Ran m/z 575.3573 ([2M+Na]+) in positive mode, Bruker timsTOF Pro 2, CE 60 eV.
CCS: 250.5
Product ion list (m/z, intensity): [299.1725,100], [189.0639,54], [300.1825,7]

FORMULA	C16H24N2O2
SMILES	CCc1nc(C(=O)N2CC3(CCC3)C2C(C)C)c(C)o1
NAME	2-(2-ethyl-5-methyl-1,3-oxazole-4-carbonyl)-1-(propan-2-yl)-2-azaspiro[3.3]heptane
